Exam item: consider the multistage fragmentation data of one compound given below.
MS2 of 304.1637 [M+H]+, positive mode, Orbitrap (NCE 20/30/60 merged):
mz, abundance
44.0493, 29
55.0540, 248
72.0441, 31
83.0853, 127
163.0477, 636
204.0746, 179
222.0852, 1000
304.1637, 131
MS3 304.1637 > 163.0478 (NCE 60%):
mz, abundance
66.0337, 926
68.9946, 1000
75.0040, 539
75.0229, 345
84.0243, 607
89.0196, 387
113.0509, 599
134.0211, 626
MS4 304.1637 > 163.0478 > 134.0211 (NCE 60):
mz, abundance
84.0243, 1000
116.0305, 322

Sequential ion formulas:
C14H21F3N3O+ -(C8H15NO)-> C6H6F3N2+ -(CH3N)-> C5H3F3N+
formula	C14H20F3N3O
smiles	O=C(Cn1nc(C(F)(F)F)cc1C)N(C)C1CCCCC1
name	N-cyclohexyl-N-methyl-2-[5-methyl-3-(trifluoromethyl)-1H-pyrazol-1-yl]acetamide
